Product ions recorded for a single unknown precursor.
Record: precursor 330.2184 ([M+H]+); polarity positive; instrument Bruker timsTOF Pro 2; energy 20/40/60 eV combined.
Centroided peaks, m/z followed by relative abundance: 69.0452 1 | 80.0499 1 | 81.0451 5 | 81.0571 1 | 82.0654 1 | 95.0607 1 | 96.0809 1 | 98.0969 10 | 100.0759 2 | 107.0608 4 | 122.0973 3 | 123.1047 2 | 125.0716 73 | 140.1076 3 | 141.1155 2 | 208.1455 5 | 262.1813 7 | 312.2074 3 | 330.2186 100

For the [M+H]+ case the neutral comes to 330.2184 - 1.0073 = 329.2111 Da.
There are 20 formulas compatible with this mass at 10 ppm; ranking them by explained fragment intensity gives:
C19H27N3O2 +2.4 ppm, 100%
C12H24FN9O +7.1 ppm, 95%
C16H28FN3O3 -1.1 ppm, 93%
Final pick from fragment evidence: C19H27N3O2, at +2.4 ppm, RDBE 8.
Taking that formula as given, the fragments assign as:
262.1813 C16H24NO2+, loss of C3H4N2
208.1455 C11H18N3O+, loss of C8H10O
125.0716 C6H9N2O+, loss of C13H19NO
107.0608 C6H7N2+, loss of C13H21NO2
98.0969 C6H12N+, loss of C13H16N2O2
81.0451 C4H5N2+, loss of C15H23NO2
Which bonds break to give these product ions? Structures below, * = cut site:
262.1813 *CC(O)CN1CCC(Oc2c(C)cccc2C)CC1
208.1455 *C1CCN(CC(O)Cn2cccn2)CC1
125.0716 *CC(O)Cn1cccn1
107.0608 *CC(*)Cn1cccn1
The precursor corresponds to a C19H27N3O2 species with structure Cc1cccc(C)c1OC1CCN(CC(O)Cn2cccn2)CC1.
